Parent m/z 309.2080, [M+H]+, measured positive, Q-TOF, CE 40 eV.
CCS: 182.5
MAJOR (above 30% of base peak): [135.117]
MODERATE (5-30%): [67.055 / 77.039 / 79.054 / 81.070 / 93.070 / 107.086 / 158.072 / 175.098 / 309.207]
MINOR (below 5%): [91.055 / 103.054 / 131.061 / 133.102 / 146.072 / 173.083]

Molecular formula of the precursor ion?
C19H25N4+
For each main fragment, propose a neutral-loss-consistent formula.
158.072 C9H8N3+, 135.117 C10H15+, 93.070 C7H9+
Anything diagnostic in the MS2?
77.039 = phenyl
MolecularFormula:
C19H24N4
Structure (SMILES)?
c1ccc(-n2cnc(CNC3C4CC5CC(C4)CC3C5)n2)cc1
